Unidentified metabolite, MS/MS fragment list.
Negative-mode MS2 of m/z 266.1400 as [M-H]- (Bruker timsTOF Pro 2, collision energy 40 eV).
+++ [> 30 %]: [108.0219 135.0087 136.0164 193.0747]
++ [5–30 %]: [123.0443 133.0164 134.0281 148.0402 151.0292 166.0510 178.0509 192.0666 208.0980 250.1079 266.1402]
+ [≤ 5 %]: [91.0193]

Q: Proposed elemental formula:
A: C14H21NO4
Q: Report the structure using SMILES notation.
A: COc1ccc(C(=O)NC(C)(C)C(C)(C)O)c(O)c1
